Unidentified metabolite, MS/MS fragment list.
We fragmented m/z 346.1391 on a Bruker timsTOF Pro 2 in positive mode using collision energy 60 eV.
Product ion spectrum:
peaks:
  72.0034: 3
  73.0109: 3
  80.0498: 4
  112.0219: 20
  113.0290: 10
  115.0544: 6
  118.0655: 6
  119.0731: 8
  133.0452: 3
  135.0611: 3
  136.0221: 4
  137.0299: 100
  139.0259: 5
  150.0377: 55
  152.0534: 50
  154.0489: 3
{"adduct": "[M+H]+", "formula": "C18H20FN3OS", "name": "1-[cyclopropyl(4-methyl-1,3-thiazol-2-yl)methyl]-3-[1-(2-fluorophenyl)cyclopropyl]urea", "smiles": "Cc1csc(C(NC(=O)NC2(c3ccccc3F)CC2)C2CC2)n1"}
